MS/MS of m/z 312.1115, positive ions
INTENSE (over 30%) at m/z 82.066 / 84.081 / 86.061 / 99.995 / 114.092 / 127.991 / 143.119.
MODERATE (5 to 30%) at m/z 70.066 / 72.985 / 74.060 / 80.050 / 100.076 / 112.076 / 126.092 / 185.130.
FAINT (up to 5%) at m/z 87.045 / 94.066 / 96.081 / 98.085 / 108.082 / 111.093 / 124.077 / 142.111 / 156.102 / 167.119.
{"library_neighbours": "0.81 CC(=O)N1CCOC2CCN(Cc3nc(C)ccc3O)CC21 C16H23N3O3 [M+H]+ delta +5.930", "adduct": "[M+H]+", "neutral_mass": "311.1037", "candidate_formulas": "C14H18ClN3O3 (+1.8 ppm), C12H23ClNO4P (-3.5 ppm), C9H15F6N3O2 (-8.4 ppm), C9H16ClF2N7O (-9.9 ppm); 40 CHNOPSFCl formulas within 10 ppm", "formula": "C14H18ClN3O3", "fragments": "143.119 C7H15N2O+; 127.991 C5H3ClNO+; 114.092 C6H12NO+; 100.076 C5H10NO+; 99.995 C4H3ClN+; 86.061 C4H8NO+; 84.081 C5H10N+; 82.066 C5H8N+", "groups": "amide; piperidine; morpholine; aryl chloride", "smiles": "CC(=O)N1CCOC2CCN(C(=O)c3cc(Cl)c[nH]3)CC21", "instrument": "Bruker timsTOF Pro 2", "collision_energy": "60 eV", "ccs": "165.5"}
